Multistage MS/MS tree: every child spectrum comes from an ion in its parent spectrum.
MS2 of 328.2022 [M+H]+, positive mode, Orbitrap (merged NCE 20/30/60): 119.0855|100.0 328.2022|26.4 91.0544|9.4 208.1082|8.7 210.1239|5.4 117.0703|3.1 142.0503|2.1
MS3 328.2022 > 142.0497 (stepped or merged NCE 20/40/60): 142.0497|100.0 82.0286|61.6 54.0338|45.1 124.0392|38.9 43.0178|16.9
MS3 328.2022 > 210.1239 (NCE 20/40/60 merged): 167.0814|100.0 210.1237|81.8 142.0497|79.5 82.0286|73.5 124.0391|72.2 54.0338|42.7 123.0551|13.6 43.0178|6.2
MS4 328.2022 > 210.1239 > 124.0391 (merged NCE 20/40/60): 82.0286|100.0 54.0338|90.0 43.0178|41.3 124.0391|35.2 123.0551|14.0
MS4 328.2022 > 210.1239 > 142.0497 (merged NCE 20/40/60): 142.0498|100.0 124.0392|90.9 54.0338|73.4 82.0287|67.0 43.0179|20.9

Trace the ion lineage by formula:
C19H26N3O2+ -(C9H10)-> C10H16N3O2+ -(C4H10N2)-> C6H6NO2+
1. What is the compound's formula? C19H25N3O2
2. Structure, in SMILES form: Cc1nc(C(=O)N2CCN(Cc3ccc(C)c(C)c3)CC2)c(C)o1
3. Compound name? 1-(2,5-DIMETHYL-1,3-OXAZOLE-4-CARBONYL)-4-[(3,4-DIMETHYLPHENYL)METHYL]PIPERAZINE
